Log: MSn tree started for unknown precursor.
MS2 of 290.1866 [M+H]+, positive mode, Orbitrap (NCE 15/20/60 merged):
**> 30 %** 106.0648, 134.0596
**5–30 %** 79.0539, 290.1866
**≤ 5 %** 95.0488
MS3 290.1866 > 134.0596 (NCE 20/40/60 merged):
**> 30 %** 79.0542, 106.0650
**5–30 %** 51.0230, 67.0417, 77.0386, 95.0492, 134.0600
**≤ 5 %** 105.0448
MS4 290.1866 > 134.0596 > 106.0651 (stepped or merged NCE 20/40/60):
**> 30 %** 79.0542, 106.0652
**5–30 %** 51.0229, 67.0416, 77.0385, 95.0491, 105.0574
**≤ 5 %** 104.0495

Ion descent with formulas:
C16H24N3O2+ -(C8H16N2O)-> C8H8NO+ -(CO)-> C7H8N+
Which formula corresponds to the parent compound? C16H23N3O2. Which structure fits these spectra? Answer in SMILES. CC(=O)N1CCC(CNC(=O)c2cc[nH]c2C2CC2)CC1.
